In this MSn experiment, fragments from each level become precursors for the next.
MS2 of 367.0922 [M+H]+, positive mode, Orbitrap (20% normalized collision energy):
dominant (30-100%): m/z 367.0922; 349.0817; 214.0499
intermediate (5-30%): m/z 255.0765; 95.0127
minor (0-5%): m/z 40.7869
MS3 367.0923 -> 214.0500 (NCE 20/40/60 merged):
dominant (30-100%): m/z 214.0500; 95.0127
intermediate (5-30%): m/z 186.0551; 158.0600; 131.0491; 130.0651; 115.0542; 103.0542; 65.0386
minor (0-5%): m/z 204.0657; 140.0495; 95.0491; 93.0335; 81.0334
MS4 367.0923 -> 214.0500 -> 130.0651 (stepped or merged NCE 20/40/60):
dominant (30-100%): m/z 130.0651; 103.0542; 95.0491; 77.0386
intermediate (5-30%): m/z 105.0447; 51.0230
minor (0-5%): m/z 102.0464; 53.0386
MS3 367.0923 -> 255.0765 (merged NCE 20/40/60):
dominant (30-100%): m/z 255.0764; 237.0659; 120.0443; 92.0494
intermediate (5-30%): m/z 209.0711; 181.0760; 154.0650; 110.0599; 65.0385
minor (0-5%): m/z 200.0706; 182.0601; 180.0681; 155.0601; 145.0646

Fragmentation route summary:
C19H15N2O6+ -(C7H7NO3)-> C12H8NO3+
C19H15N2O6+ -(C5H4O3)-> C14H11N2O3+
1. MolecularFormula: C19H14N2O6
2. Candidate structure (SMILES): O=C(Nc1ccc(O)c(C(=O)O)c1)c1cccc(NC(=O)c2ccco2)c1
